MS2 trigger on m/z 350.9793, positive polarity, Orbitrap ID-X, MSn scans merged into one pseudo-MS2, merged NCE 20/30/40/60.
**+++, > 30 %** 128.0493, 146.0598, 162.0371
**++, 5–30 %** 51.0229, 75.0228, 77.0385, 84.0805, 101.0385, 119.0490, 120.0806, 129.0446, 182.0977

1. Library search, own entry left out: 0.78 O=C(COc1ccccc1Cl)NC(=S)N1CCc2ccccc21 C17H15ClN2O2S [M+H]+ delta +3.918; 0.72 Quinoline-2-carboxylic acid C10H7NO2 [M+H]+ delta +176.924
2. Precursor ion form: [M+H]+
3. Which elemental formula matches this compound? C14H11BrN2O2S
4. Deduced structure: O=C(NC(=S)N1CCc2ccccc21)c1ccc(Br)o1
